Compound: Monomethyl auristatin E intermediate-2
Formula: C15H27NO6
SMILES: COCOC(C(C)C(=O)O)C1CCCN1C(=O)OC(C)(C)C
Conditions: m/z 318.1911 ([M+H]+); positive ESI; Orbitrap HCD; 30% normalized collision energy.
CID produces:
84.0803	6
138.0908	11
150.0908	10
156.1013	17
168.1014	5
186.1120	100
218.1381	4
